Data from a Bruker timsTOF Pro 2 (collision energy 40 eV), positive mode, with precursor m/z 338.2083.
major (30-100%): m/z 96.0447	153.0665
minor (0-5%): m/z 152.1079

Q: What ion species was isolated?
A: [M+H]+
Q: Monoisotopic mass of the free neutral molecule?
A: 337.2002
Q: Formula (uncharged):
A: C17H27N3O4
Q: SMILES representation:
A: C1(OC)CCCC1C1COCCN1Cc1cn(C)c(=O)n(C)c1=O
